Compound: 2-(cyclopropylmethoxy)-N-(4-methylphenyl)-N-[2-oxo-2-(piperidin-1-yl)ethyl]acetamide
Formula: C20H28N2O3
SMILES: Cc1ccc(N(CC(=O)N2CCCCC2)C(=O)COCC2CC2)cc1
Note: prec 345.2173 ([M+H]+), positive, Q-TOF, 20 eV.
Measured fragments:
strong (>30%): 178.087 [C10H12NO2+] 206.082 [C11H12NO3+] 232.134 [C14H18NO2+] 260.129 [C15H18NO3+]
medium (5-30%): 86.097 [C5H12N+] 120.081 [C8H10N+] 134.097 [C9H12N+] 174.128 [C12H16N+] 204.139 [C13H18NO+] 245.165 [C15H21N2O+] 291.171 [C16H23N2O3+] 345.218 [C20H29N2O3+]
CCS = 185.7
